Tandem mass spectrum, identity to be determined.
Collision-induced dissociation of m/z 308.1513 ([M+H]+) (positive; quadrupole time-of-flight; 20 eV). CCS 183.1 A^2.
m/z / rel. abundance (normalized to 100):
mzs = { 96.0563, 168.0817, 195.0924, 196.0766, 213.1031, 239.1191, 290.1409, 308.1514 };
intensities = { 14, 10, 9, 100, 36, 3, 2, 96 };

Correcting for [M+H]+, the parent compound comes out at 308.1513 - 1.0073 = 307.1440 Da.
We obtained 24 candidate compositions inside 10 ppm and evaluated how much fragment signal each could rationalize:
C9H19ClFN9 +1.4 ppm, 94%
C17H17N5O +2.3 ppm, 100%
C9H21N7O3S +4.4 ppm, 100%
C12H17F4N5 +6.6 ppm, 93%
Result: C17H17N5O (+2.3 ppm, RDBE 12). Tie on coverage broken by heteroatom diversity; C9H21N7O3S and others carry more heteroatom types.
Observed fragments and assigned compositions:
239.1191 C15H15N2O+, loss of C2H3N3
213.1031 C13H13N2O+, loss of C4H5N3
196.0766 C13H10NO+, loss of C4H8N4
195.0924 C13H11N2+, loss of C4H7N3O
168.0817 C12H10N+, loss of C5H8N4O
96.0563 C4H6N3+, loss of C13H12N2O
Interpreted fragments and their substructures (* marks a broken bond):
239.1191 *C(C)NC(=O)c1cncc(-c2ccc(C)cc2)c1
213.1031 *NC(=O)c1cncc(-c2ccc(C)cc2)c1
196.0766 *C(=O)c1cncc(-c2ccc(C)cc2)c1
168.0817 *c1cncc(-c2ccc(C)cc2)c1
Correct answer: Cc1ccc(-c2cncc(C(=O)NC(C)c3nc[nH]n3)c2)cc1 with formula C17H17N5O
